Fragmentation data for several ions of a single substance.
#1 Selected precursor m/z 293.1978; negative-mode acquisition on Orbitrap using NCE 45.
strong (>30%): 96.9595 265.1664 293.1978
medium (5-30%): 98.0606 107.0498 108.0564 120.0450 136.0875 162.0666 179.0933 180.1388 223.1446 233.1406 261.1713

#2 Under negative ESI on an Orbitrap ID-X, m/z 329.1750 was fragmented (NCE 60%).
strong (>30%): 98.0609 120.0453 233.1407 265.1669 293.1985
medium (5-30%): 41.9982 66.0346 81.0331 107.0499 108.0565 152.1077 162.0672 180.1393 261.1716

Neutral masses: 294.2051 from 293.1978 as [M-H]-; 294.2056 from 329.1750 as [M+Cl]-.
FORMULA	C15H26N4O2
FRAGMENTS	from the [M+Cl]- precursor, 293.1985 C15H25N4O2-, 265.1669 C13H21N4O2-, 233.1407 C12H17N4O-, 98.0609 C5H8NO-, 81.0331 C3H3N3-
SMILES	CCC(CC)(CNC(=O)C1(Cc2cn[nH]n2)CCC1)OC
NAME	N-(2-ethyl-2-methoxybutyl)-1-[(1H-1,2,3-triazol-5-yl)methyl]cyclobutane-1-carboxamide
